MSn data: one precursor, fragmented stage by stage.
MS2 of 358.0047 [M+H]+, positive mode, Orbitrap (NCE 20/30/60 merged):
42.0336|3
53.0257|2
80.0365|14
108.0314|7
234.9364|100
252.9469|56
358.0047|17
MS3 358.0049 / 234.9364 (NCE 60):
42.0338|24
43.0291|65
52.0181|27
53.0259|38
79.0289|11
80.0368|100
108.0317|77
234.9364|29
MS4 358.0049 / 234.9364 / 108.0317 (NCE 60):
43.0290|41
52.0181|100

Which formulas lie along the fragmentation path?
C12H13IN3O2+, minus C7H9NO gives C5H4IN2O+, minus I gives C5H4N2O+
So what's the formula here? C12H12IN3O2. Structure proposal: O=C(Nc1cccc(OC)c1)c1nn(C)cc1I.
